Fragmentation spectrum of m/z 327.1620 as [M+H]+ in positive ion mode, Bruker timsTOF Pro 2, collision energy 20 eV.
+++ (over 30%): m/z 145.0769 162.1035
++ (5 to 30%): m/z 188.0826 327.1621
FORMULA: C18H19FN4O
SMILES: Cc1ccn2cc(CNC(=O)NCCc3ccc(F)cc3)nc2c1
